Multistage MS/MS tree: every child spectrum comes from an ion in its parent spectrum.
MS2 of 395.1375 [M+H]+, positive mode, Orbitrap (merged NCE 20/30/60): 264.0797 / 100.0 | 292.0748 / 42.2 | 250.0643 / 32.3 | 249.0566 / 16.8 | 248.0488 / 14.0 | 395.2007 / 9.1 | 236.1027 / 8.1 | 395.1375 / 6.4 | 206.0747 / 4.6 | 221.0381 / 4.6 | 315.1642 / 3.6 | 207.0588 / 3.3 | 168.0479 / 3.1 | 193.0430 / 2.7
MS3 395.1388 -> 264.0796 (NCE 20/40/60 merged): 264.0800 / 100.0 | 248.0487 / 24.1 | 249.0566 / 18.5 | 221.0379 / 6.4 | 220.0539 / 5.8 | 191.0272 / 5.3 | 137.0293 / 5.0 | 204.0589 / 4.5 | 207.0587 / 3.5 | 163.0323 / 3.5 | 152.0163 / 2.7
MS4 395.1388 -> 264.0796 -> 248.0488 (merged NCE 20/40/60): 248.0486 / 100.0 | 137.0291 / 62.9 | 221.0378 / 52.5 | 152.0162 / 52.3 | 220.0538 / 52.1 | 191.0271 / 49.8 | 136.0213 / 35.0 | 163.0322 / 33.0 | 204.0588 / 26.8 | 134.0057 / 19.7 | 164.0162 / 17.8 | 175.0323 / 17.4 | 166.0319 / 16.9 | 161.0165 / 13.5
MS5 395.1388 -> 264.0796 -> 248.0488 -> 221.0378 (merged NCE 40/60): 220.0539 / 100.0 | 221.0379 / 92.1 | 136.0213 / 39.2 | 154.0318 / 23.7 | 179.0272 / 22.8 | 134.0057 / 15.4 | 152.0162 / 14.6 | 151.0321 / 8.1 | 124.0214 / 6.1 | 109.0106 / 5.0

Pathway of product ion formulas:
C17H23N4O5S+ -(C5H9NO3)-> C12H14N3O2S+ -(CH4)-> C11H10N3O2S+ -(CHN)-> C10H9N2O2S+
1. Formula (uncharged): C17H22N4O5S
2. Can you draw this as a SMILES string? CCOC(=O)CNC(=O)CSc1c(CC)cnc2c1c(=O)n(C)c(=O)n2C
